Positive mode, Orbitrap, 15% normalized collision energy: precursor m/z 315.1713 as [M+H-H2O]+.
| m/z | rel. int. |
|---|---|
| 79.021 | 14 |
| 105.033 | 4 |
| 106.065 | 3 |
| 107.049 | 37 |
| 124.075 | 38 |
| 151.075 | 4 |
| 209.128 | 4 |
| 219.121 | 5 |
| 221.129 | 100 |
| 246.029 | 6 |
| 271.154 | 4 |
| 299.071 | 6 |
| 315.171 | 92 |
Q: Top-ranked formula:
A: C18H24N2O4
Q: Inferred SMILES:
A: CCCCOc1ccc(NC(=O)NCCC(O)c2ccoc2)cc1
